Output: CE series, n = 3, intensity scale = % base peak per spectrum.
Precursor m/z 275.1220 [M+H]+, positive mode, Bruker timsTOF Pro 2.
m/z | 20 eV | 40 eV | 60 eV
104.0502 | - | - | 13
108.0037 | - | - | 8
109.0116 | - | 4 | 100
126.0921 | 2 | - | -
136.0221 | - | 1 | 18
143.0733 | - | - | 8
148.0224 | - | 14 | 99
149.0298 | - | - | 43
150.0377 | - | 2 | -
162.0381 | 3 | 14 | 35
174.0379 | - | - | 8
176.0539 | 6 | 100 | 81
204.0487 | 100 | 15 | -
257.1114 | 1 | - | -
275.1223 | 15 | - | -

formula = C15H18N2OS
smiles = O=C(CCCc1nc2ccccc2s1)NCC1CC1
